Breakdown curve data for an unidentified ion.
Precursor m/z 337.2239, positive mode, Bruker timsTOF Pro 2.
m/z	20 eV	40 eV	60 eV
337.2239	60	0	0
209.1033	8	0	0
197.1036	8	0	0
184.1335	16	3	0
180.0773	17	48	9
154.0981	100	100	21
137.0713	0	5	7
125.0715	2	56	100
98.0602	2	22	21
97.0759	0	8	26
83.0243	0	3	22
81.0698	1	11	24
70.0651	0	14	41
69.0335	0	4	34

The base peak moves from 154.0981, C7H12N3O+, at the lowest energy to 125.0715, C6H9N2O+, at the highest.
Adduct	[M+H]+
Fragments	184.1335 C10H18NO2+; 180.0773 C8H10N3O2+; 154.0981 C7H12N3O+; 125.0715 C6H9N2O+; 98.0602 C5H8NO+; 97.0759 C5H9N2+; 83.0243 C3H3N2O+; 81.0698 C6H9+
Formula	C17H28N4O3
Smiles	Cc1noc(C2CCN(C(=O)NCC3CCOC(C(C)C)C3)C2)n1
